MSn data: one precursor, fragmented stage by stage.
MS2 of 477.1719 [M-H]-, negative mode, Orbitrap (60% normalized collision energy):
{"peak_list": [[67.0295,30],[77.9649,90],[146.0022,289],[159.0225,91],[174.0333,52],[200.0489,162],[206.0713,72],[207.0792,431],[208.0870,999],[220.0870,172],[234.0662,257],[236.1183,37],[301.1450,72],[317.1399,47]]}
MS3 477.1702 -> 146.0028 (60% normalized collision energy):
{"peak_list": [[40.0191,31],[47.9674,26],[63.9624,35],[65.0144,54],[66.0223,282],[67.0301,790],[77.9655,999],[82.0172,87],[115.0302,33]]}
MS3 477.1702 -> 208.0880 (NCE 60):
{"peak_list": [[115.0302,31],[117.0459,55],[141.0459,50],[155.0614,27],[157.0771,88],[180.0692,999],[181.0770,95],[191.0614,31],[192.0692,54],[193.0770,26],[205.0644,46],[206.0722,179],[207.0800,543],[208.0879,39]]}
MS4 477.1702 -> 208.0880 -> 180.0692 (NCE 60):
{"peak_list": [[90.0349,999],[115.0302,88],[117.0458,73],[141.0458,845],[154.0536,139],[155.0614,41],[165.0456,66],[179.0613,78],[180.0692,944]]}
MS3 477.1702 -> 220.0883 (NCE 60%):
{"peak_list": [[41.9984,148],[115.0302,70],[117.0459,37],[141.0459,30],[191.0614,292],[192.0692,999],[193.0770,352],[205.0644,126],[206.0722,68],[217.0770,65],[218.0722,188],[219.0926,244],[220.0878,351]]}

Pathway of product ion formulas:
C24H25N6O3S- -(C21H21N3O)-> C3H4N3O2S-
C24H25N6O3S- -(C11H15N3O3S)-> C13H10N3- -(CH2N)-> C12H8N2-
C24H25N6O3S- -(C10H15N3O3S)-> C14H10N3-
FORMULA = C24H26N6O3S
SMILES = CCn1cnc(S(=O)(=O)N2CCCC(C(=O)Nc3ccc(-c4nc5ccccc5[nH]4)cc3)C2)c1
NAME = N-[4-(1H-1,3-BENZODIAZOL-2-YL)PHENYL]-1-[(1-ETHYL-1H-IMIDAZOL-4-YL)SULFONYL]PIPERIDINE-3-CARBOXAMIDE
